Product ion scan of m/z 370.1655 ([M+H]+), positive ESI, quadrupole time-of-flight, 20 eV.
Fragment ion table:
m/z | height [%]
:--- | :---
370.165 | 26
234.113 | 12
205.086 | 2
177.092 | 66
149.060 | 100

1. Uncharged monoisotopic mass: 369.1576
2. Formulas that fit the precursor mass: C21H23NO5 (+1.6 ppm), C13H27N3O7S (+3.4 ppm), C15H25F2NO7 (-4.6 ppm), C16H23F4NO4 (+5.2 ppm), C11H22ClF2N9O (-5.9 ppm); 66 CHNOPSFCl formulas within 10 ppm
3. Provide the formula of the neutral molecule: C21H23NO5
4. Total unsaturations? 11
5. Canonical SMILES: CC(C)(C(=O)NCc1ccc2c(c1)OCCO2)c1ccc2c(c1)OCCO2
